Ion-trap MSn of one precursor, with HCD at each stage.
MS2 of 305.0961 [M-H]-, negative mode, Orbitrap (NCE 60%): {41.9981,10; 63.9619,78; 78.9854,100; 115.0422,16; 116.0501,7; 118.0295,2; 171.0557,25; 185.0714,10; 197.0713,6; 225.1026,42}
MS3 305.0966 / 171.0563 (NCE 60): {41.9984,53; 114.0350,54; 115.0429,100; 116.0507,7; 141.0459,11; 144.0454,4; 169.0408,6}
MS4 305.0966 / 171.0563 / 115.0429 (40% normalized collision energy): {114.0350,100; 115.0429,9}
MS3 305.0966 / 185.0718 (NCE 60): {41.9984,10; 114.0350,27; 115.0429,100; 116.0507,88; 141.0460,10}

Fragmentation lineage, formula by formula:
C15H17N2O3S-, minus C5H10O2S gives C10H7N2O-, minus C2H2NO gives C8H5N-
C15H17N2O3S-, minus C4H8O2S gives C11H9N2O-
Based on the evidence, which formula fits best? C15H18N2O3S. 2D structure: CS(=O)(=O)C1CCCN(C(=O)c2ccc3cc[nH]c3c2)C1.
